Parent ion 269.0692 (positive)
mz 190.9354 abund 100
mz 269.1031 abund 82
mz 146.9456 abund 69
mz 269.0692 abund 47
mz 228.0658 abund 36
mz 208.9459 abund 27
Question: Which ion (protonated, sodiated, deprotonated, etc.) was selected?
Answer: [M+Na]+
Question: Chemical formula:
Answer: C13H11FN2O2
Question: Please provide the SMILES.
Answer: O=C(O)c1nn(-c2cccc(F)c2)c2c1CCC2
Question: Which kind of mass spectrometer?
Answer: Orbitrap ID-X
Question: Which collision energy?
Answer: NCE 20%
